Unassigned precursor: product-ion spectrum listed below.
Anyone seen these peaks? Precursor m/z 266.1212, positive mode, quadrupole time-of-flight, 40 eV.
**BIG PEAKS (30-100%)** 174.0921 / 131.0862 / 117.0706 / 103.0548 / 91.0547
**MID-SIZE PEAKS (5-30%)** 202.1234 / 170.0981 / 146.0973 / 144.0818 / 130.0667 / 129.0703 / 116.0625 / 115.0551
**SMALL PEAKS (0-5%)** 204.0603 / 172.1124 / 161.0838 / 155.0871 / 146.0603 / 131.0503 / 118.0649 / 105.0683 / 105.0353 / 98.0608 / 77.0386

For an [M+H]+ ion, the uncharged species has mass 266.1212 - 1.0073 = 265.1139 Da.
Elemental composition C14H19NO2S (+1.0 ppm, RDBE 6), picked from 12 formulas within 10 ppm.
So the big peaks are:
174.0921 C11H12NO+, loss of C3H8OS
146.0973 C10H12N+, loss of C4H8O2S
131.0862 C10H11+, loss of C4H9NO2S
117.0706 C9H9+, loss of C5H11NO2S
115.0551 C9H7+, loss of C5H13NO2S
103.0548 C8H7+, loss of C6H13NO2S
91.0547 C7H7+, loss of C7H13NO2S
Hence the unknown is CS(=O)CCNC(=O)C1(c2ccccc2)CCC1, corresponding to C14H19NO2S.
